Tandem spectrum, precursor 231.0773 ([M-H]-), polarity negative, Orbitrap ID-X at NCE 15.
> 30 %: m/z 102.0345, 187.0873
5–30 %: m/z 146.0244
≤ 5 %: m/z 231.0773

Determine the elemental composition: C12H12N2O3. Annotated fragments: 187.0873 C11H11N2O-. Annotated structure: CC(C)n1nc(C(=O)O)c2ccccc2c1=O.
